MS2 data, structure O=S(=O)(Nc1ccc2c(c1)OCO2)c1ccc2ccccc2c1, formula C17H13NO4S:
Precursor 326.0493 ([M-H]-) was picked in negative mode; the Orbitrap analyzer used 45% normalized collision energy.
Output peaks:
107.0369 | 4 "C6H5NO-"
108.0448 | 6 "C6H6NO-"
143.0495 | 11
191.0163 | 100 "C10H7O2S-"
232.0756 | 6
233.0834 | 6
234.0913 | 29
297.0454 | 6 "C16H11NO3S-"
298.0533 | 23 "C16H12NO3S-"
326.0479 | 4 "C17H12NO4S-"
